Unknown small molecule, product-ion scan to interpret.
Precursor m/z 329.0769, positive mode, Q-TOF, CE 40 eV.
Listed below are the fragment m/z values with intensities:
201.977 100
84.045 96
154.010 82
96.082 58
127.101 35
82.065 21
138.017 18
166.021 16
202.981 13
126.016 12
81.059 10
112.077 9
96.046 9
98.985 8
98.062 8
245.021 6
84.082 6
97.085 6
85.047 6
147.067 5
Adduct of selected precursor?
[M+H]+
Candidate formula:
C14H14F2N2O3S
What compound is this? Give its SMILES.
N#Cc1cc(F)c(S(=O)(=O)N2CCOC(C3CC3)C2)c(F)c1
